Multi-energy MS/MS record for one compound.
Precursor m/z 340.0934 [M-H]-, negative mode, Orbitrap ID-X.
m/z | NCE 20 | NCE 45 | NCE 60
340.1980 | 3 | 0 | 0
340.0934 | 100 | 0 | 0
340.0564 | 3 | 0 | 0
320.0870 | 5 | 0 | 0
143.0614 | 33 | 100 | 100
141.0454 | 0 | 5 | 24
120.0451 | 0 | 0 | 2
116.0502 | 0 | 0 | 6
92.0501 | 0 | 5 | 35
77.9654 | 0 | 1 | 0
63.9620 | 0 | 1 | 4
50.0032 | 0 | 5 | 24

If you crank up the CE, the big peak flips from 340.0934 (C15H16F2N3O2S-) to 143.0614 (C9H7N2-).
1. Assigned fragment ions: 143.0614 C9H7N2-, 141.0454 C9H5N2-, 92.0501 C6H6N-, 50.0032 C3N-
2. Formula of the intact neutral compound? C15H17F2N3O2S
3. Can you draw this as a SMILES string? O=S(=O)(NC1CCC(F)(F)CC1)c1cnn(-c2ccccc2)c1
